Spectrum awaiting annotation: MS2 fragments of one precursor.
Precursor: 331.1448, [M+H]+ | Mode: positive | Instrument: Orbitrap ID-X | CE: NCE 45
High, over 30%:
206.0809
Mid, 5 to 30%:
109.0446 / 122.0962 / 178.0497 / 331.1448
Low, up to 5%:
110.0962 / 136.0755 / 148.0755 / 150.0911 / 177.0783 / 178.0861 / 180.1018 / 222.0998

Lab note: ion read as [M+H]+, so M = 331.1448 - 1.0073 = 330.1375 Da.
Of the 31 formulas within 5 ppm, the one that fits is C18H19FN2O3 (-1.4 ppm, RDBE 10).
Consistent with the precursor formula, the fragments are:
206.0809 C11H12NO3+, loss of C7H8FN
180.1018 C10H14NO2+, loss of C8H6FNO
178.0861 C10H12NO2+, loss of C8H8FNO
178.0497 C9H8NO3+, loss of C9H12FN
148.0755 C9H10NO+, loss of C9H10FNO2
122.0962 C8H12N+, loss of C10H8FNO3
109.0446 C7H6F+, loss of C11H14N2O3; fluorobenzyl
The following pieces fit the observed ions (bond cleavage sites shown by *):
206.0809 *C(=O)c1c(OC)cc(=O)n2c1CCCC2
180.1018 *c1c(OC)cc(=O)n2c1CCCC2
178.0861 *c1c(OC)cc(=O)n2c1CCCC2
148.0755 *c1cc(=O)n2c(c1*)CCCC2
Compound: COc1cc(=O)n2c(c1C(=O)NCc1ccc(F)cc1)CCCC2; Formula: C18H19FN2O3
